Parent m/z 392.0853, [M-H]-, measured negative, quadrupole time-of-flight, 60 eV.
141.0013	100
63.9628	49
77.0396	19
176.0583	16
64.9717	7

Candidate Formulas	C16H19N5O3S2 (-0.9 ppm), C22H17FNO3P (-1.1 ppm), C9H22ClFN7O3PS (+2.7 ppm), C17H20N3O4PS (+3.5 ppm); 166 CHNOPSFCl formulas within 10 ppm
Formula	C16H19N5O3S2
Fragments	176.0583 C7H6N5O-, 141.0013 C6H5O2S-, 77.0396 C6H5-, 64.9717 HO2S-, 63.9628 O2S-
Groups	sulfonamide; thioether; benzene ring; pyrazole
Smiles	CSCCC(NS(=O)(=O)c1ccccc1)c1nc(-c2ccn(C)n2)no1
